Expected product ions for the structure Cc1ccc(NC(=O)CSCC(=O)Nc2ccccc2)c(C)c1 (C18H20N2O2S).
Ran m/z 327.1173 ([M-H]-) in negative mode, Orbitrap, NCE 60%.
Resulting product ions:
tall [>30%]: 92.0502 / 158.0607
medium [5-30%]: 41.0029 / 71.9672 / 72.9749 / 120.0815 / 131.0373 / 136.0222 / 146.0608 / 156.0812 / 164.0169 / 165.0252
